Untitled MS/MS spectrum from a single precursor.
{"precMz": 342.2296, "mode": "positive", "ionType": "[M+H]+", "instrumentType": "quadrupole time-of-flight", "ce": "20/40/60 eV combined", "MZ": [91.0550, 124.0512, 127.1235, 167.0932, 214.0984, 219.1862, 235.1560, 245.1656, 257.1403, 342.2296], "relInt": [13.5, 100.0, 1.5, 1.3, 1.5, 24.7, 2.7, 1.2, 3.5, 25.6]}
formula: C19H27N5O
smiles: CCCC1CN(C(=O)c2cnn(C)c2N)CCN1Cc1ccccc1
